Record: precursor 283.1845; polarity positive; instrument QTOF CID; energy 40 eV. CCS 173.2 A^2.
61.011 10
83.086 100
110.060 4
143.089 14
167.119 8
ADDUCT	[M+H]+
CANDIDATE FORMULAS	C15H26N2OS (+2.3 ppm), C10H21F3N6 (-2.7 ppm), C12H24F2N2O3 (+6.1 ppm), C17H27ClO (+7.7 ppm), C7H23ClN10 (-8.3 ppm); 13 CHNOPSFCl formulas within 10 ppm
FORMULA	C15H26N2OS
PRECURSOR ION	C15H27N2OS+
NAME	7-[2-(cyclohexylsulfanyl)ethyl]-2,7-diazaspiro[4.4]nonan-3-one
SMILES	O=C1CC2(CCN(CCSC3CCCCC3)C2)CN1
